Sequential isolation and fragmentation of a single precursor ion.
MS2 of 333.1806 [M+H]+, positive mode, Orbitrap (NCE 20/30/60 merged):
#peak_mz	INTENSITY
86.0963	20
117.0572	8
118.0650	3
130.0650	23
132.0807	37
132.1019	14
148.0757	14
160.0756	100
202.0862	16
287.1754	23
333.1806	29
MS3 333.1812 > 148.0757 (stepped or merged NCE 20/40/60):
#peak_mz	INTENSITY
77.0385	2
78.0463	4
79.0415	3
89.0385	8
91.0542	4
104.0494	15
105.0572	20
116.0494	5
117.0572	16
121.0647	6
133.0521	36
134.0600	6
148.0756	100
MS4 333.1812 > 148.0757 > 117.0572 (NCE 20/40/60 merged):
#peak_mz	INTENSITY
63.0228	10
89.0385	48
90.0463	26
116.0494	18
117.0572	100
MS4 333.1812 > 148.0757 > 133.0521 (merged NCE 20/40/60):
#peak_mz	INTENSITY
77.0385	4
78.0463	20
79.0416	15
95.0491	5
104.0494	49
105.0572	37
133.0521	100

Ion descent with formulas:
C18H25N2O4+ -(C9H15NO3)-> C9H10NO+ -(CH3O)-> C8H7N+
C18H25N2O4+ -(C9H15NO3)-> C9H10NO+ -(CH3)-> C8H7NO+
Composition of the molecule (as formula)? C18H24N2O4
Predicted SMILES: CC(C)CC(NC(=O)CCn1ccc2cccc(OC)c21)C(=O)O
